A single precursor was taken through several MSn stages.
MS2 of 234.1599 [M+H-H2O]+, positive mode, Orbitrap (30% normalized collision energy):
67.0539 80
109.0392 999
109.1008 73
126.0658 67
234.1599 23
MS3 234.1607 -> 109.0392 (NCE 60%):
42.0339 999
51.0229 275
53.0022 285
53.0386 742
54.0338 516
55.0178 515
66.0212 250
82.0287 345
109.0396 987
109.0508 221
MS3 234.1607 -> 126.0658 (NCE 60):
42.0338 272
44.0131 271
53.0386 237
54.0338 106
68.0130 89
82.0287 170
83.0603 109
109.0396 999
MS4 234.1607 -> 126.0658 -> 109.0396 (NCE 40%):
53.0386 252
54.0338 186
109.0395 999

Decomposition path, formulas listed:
C13H20N3O+ -(C8H15N)-> C5H5N2O+
C13H20N3O+ -(C8H12)-> C5H8N3O+ -(H3N)-> C5H5N2O+
Give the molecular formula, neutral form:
C13H21N3O2
Top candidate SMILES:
C1CCCCC(O)(CNC(=O)c2cnn(C)c2)C1
